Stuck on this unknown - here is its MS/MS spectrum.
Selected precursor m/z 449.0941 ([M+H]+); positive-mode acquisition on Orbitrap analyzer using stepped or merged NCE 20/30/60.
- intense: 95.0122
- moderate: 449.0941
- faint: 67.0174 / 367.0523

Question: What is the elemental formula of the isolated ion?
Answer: C19H21N4O5S2+
Question: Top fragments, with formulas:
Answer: 95.0122 C5H3O2+
Question: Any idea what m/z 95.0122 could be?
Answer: C5H3O2+
Question: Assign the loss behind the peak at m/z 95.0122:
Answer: C14H18N4O3S2
Question: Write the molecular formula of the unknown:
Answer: C19H20N4O5S2
Question: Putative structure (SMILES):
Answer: O=C(c1ccoc1)N1CCN(S(=O)(=O)c2cc(-c3noc(C4CCC4)n3)cs2)CC1
Question: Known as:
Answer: 1-{[4-(5-CYCLOBUTYL-1,2,4-OXADIAZOL-3-YL)THIOPHEN-2-YL]SULFONYL}-4-(FURAN-3-CARBONYL)PIPERAZINE
